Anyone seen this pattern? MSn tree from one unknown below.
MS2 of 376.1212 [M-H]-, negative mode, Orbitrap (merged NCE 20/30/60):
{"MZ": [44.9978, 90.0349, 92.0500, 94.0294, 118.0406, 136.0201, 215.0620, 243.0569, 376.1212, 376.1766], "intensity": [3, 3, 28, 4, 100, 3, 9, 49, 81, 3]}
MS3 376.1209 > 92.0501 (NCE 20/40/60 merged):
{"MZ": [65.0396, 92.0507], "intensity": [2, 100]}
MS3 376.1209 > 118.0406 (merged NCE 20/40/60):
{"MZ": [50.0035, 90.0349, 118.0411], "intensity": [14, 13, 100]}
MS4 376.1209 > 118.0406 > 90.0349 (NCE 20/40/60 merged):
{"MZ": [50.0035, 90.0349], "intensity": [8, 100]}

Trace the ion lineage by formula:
C20H15FN5O2- -(C14H11FN2O2)-> C6H4N3- -(N2)-> C6H4N-
- Write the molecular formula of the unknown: C20H16FN5O2
- Assigned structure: O=C(Cn1nnc2ccccc21)NCc1ccc(Oc2cccnc2)c(F)c1
